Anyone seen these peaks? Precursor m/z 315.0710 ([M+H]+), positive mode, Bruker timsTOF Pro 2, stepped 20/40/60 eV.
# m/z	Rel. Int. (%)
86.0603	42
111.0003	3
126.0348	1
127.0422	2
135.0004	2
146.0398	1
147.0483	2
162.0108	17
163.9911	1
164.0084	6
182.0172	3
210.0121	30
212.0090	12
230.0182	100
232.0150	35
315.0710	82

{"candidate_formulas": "C14H13ClF2N2O2 (+1.2 ppm), C11H14ClF3N2O3 (-2.5 ppm), C20H8F2N2 (-5.8 ppm), C20H11ClN2 (+8.4 ppm); 70 CHNOPSFCl formulas within 10 ppm", "formula": "C14H13ClF2N2O2", "precursor_ion": "C14H14ClF2N2O2+", "smiles": "n1c(C(F)F)cc(OCC(=O)NCC)c2cc(Cl)ccc12"}
